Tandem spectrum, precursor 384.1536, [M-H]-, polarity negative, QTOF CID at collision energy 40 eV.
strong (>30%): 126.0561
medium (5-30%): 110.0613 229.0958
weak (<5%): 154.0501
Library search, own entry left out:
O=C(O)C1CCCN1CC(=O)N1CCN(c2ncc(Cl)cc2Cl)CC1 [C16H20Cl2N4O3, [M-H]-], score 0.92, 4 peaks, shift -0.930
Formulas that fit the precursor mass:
C14H21F2N9S (0.0 ppm), C18H22F3N3O3 (-1.2 ppm), C10H24ClF4N7O2 (-1.9 ppm), C14H26F3N5S2 (+7.0 ppm), C27H19N3 (+7.7 ppm); 89 CHNOPSFCl formulas within 10 ppm
Composition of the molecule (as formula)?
C18H22F3N3O3
Precursor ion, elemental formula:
C18H21F3N3O3-
Hydrogen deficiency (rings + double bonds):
8
Inferred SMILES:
O=C(O)C1CCCN1CC(=O)N1CCN(c2cccc(C(F)(F)F)c2)CC1
Name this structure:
(2R)-1-(2-oxo-2-{4-[3-(trifluoromethyl)phenyl]piperazin-1-yl}ethyl)pyrrolidine-2-carboxylic acid
